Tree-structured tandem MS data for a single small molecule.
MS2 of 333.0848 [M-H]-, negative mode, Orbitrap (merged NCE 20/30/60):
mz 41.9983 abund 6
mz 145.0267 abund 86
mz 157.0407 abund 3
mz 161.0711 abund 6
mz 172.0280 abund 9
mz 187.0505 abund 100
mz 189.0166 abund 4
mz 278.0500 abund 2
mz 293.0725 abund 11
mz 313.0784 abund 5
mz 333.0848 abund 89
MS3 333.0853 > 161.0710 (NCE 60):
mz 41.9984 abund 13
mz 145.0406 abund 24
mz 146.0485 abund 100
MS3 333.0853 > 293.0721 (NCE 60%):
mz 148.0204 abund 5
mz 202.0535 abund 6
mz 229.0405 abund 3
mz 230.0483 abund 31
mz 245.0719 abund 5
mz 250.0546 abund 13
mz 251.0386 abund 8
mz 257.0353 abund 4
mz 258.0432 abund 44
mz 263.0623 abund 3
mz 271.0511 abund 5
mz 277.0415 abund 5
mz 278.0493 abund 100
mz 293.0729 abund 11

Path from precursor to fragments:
C17H12F3N2O2- -(C8H3F3O)-> C9H9N2O-
C17H12F3N2O2- -(F2H2)-> C17H10FN2O2-
So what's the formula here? C17H13F3N2O2. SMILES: CN1C(=O)Cc2cc(NC(=O)c3ccccc3C(F)(F)F)ccc21.
